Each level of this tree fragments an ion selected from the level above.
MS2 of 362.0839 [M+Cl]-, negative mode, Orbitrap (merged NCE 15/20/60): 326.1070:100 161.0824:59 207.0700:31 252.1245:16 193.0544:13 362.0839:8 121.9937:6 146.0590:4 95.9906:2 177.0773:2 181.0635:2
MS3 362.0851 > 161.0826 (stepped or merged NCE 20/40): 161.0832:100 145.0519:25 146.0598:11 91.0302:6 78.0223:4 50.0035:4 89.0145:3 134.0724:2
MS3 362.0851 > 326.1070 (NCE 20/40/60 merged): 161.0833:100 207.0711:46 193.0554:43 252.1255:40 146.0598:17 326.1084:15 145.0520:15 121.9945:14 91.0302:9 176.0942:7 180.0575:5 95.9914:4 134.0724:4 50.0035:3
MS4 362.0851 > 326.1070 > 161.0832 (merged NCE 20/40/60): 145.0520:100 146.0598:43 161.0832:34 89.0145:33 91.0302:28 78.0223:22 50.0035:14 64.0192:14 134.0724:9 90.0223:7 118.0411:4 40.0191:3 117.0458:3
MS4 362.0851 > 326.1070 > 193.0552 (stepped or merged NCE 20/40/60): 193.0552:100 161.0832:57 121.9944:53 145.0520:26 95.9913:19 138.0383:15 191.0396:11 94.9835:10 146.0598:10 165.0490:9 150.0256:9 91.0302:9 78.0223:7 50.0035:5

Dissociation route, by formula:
C16H17ClN5OS- -(C8H8ClNOS)-> C8H9N4-
C16H17ClN5OS- -(ClH)-> C16H16N5OS- -(C8H7NOS)-> C8H9N4-
C16H17ClN5OS- -(ClH)-> C16H16N5OS- -(C8H7NO)-> C8H9N4S-
Formula: C16H17N5OS
Smiles: CC(C)c1nnc2ccc(SCC(=O)Nc3ccccc3)nn12
